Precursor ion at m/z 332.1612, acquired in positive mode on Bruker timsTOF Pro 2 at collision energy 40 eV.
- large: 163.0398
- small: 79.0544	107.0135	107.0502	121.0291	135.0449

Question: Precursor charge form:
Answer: [M+H]+
Question: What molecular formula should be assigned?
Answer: C17H21N3O4
Question: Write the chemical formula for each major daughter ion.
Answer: 163.0398 C9H7O3+, 107.0135 C6H3O2+
Question: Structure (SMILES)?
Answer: O=C(c1cccc2c1OCCO2)N1CCCC(N2CCNC2=O)C1
